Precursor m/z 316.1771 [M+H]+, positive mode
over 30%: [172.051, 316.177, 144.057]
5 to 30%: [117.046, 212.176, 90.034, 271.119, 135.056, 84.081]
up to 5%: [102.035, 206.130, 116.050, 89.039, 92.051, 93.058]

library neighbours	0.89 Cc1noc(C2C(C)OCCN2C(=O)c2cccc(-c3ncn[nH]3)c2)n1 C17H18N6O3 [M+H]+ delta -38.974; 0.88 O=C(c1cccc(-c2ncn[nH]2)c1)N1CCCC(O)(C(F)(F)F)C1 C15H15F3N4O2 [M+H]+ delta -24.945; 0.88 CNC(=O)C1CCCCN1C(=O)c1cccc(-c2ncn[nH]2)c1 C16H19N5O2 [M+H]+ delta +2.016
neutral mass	315.1695
formula	C16H21N5O2
smiles	CN(C)CC1CN(C(=O)c2ccc(-c3ncn[nH]3)cc2)CCO1
instrument	Bruker timsTOF Pro 2
collision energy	stepped 20/40/60 eV
ccs	176.3
